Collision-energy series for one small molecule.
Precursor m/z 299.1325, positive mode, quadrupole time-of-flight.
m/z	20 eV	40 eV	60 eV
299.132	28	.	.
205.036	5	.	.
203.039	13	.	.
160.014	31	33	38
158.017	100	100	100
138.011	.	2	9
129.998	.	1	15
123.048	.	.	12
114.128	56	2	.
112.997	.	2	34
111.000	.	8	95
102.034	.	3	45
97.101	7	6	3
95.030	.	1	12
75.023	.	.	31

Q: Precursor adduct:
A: [M+H]+
Q: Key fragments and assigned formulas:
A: 203.039 C8H9ClFN2O+, 158.017 C7H6ClFN+, 129.998 C6H4ClF+, 123.048 C7H6FN+, 114.128 C7H16N+, 111.000 C6H4Cl+, 102.034 C7H4N+, 95.030 C6H4F+
Q: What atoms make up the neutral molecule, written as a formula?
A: C15H20ClFN2O
Q: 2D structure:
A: CC1CCC(NC(=O)CNc2ccc(Cl)cc2F)CC1
